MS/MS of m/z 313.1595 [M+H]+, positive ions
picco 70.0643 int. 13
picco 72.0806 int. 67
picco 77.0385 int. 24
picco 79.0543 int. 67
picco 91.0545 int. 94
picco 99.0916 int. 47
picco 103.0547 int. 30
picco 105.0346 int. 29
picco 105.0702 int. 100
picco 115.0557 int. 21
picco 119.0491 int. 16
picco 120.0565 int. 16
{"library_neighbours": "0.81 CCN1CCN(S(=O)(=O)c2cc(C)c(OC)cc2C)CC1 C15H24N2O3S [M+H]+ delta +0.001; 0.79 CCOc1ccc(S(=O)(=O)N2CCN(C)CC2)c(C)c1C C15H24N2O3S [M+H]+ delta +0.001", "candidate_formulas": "C11H23F2N4O2P (-1.4 ppm), C15H24N2O3S (+4.7 ppm), C17H22F2O3 (-4.7 ppm), C12H28N2O3S2 (-6.1 ppm), C10H25ClN6OS (+7.4 ppm); 34 CHNOPSFCl formulas within 10 ppm", "formula": "C15H24N2O3S", "precursor_ion": "C15H25N2O3S+", "smiles": "CCN1CCN(S(=O)(=O)c2ccc(OC)c(C)c2C)CC1", "instrument": "Bruker timsTOF Pro 2", "collision_energy": "60 eV"}
